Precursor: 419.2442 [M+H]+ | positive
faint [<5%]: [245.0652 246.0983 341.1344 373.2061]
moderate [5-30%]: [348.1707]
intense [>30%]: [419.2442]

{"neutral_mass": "418.2369", "candidate_formulas": "C25H30N4O2 (+0.1 ppm), C18H30N10S (-1.5 ppm), C20H31ClN8 (+2.2 ppm), C24H34O6 (+3.3 ppm), C21H38O6S (-4.7 ppm); 44 CHNOPSFCl formulas within 5 ppm", "formula": "C25H30N4O2", "precursor_ion": "C25H31N4O2+", "fragments": "348.1707 C21H22N3O2+", "groups": "amide, tertiary amine, benzene ring, pyrrolidine", "name": "4-(3-OXO-4-PROPYL-3,4-DIHYDROQUINOXALIN-2-YL)-N-[3-(PYRROLIDIN-1-YL)PROPYL]BENZAMIDE", "smiles": "CCCn1c(=O)c(-c2ccc(C(=O)NCCCN3CCCC3)cc2)nc2ccccc21", "instrument": "Orbitrap ID-X", "collision_energy": "NCE 20%"}
